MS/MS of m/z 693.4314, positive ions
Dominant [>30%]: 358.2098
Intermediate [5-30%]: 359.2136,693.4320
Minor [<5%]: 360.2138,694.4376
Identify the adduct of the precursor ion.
[2M+Na]+
Which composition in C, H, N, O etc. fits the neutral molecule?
C18H29N3O3
Peak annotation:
358.2098 C18H29N3NaO3+
MS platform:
Bruker timsTOF Pro 2
Energy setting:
stepped 20/40/60 eV
CCS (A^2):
265.3
